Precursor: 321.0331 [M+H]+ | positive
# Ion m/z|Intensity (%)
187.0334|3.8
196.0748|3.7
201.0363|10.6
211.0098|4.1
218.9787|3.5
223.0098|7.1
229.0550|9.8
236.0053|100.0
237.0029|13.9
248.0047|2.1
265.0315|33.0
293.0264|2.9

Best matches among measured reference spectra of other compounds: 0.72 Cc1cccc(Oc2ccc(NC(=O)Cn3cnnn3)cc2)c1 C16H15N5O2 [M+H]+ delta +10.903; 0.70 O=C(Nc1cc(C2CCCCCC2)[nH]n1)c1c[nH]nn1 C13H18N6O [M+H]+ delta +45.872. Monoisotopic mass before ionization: 320.0247. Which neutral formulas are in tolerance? C9H18ClO6PS (+2.5 ppm), C14H12ClF3OS (+2.7 ppm), C12H9ClN6OS (+3.5 ppm), C9H12F4N2O2S2 (-5.7 ppm), C8H16O9S2 (+7.0 ppm); 98 CHNOPSFCl formulas within 10 ppm. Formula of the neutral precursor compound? C12H9ClN6OS. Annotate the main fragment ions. 223.0098 C10H8ClN2S+; 218.9787 C10H4ClN2S+; 211.0098 C9H8ClN2S+; 187.0334 C10H7N2S+. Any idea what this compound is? N-[2-(5-chlorothiophen-2-yl)pyridin-3-yl]-2-(1H-1,2,3,4-tetrazol-1-yl)acetamide. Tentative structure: O=C(Cn1cnnn1)Nc1cccnc1-c1ccc(Cl)s1. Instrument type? Bruker timsTOF Pro 2. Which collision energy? 20 eV. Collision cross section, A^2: 167.7.
